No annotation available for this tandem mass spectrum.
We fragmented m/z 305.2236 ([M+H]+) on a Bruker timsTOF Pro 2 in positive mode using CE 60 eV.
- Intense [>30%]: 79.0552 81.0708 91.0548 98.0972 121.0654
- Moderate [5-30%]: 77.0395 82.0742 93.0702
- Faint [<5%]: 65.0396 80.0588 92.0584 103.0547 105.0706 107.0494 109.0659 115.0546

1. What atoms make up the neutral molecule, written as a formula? C18H28N2O2
2. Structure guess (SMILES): CC(=O)NC1CCC(NC(C)COc2cccc(C)c2)CC1
3. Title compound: N-(4-{[1-(3-methylphenoxy)propan-2-yl]amino}cyclohexyl)acetamide
